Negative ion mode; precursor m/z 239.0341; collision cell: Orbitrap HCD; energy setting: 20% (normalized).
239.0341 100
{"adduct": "[M-H]-", "neutral_mass": "240.0423", "candidate_formulas": "C9H9ClN4O2 (-0.1 ppm), C12H10F2OS (-2.8 ppm), C14H8O4 (-3.7 ppm); 13 CHNOPSFCl formulas within 5 ppm", "formula": "C14H8O4", "precursor_ion": "C14H7O4-"}
